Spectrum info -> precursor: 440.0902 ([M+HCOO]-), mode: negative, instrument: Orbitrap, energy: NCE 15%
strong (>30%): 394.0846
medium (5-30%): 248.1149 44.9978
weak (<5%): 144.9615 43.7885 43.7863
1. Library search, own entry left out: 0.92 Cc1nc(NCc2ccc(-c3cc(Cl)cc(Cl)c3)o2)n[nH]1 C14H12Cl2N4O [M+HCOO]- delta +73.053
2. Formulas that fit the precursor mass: C17H19Cl2N5O2 (+1.1 ppm), C12H24ClF2N3O3S2 (+1.1 ppm), C18H16F3N3O2S (+1.2 ppm), C16H27ClNO2PS2 (+2.7 ppm), C23H13F4NO (-3.4 ppm); 87 CHNOPSFCl formulas within 5 ppm
3. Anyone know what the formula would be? C17H19Cl2N5O2
4. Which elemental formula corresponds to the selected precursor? C18H20Cl2N5O4-
5. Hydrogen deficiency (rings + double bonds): 10
6. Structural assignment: Cc1nnc(CNC(=O)C2CCCN2C(=O)c2cc(Cl)ccc2Cl)n1C
